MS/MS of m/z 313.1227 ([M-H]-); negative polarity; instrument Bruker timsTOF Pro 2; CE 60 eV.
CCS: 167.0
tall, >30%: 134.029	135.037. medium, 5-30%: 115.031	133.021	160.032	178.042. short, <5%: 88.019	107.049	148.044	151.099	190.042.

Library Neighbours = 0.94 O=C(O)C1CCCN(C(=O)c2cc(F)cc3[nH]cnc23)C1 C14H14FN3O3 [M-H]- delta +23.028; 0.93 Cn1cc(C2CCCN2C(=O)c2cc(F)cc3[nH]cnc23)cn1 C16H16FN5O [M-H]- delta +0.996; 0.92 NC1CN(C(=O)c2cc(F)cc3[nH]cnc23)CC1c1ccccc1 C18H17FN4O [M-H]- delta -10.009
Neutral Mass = 314.1291
Formula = C15H15FN6O
Precursor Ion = C15H14FN6O-
Smiles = C1CCCC(c2nc[nH]n2)N1C(=O)c1cc(F)cc2[nH]cnc12
